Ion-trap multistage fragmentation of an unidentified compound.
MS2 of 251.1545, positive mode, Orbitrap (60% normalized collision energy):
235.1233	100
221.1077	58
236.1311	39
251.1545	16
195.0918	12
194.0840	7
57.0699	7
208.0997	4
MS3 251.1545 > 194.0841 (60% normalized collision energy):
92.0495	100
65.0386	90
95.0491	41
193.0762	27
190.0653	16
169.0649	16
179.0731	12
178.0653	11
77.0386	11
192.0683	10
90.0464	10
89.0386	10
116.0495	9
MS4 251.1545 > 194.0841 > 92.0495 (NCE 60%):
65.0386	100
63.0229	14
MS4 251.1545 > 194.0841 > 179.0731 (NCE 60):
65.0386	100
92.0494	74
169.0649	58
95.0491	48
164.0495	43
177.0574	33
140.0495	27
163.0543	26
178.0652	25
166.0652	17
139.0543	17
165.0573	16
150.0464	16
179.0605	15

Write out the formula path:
C17H19N2+ -(C4H9)-> C13H10N2+ -(HN)-> C13H9N+
adduct: [M+H]+
formula: C17H18N2
smiles: CC(C)(C)c1ccc(-c2nc3ccccc3[nH]2)cc1
